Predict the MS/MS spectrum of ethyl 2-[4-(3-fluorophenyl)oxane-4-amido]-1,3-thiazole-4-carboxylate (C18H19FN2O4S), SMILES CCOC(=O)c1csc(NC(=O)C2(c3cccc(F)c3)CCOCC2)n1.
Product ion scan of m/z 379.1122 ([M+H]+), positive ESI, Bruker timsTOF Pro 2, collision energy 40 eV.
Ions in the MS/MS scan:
MZ=149.077|INT=100 C10H10F+
MZ=109.045|INT=70 C7H6F+
MZ=179.087|INT=66 C11H12FO+
MZ=161.077|INT=57 C11H10F+
MZ=135.061|INT=42 C9H8F+
MZ=126.996|INT=36 C4H3N2OS+
MZ=123.061|INT=34 C8H8F+
MZ=146.053|INT=15 C10H7F+
MZ=333.070|INT=11 C16H14FN2O3S+
MZ=151.092|INT=10 C10H12F+
MZ=121.045|INT=7 C8H6F+
MZ=83.050|INT=7 C5H7O+
Collision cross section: 191.1
